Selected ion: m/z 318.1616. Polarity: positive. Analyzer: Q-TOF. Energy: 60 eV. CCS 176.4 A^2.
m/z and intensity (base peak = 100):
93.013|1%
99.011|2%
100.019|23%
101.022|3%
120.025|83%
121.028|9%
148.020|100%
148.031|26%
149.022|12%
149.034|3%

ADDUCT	[M+H]+
NEUTRAL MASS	317.1540
CANDIDATE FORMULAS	C17H20FN3O2 (+1.2 ppm), C11H26Cl2FN5 (-1.9 ppm), C13H26ClF2NO3 (-8.2 ppm); 29 CHNOPSFCl formulas within 10 ppm
FORMULA	C17H20FN3O2
SMILES	CC(C)C(=O)NC1CCN(C(=O)c2ccc(F)c(C#N)c2)CC1
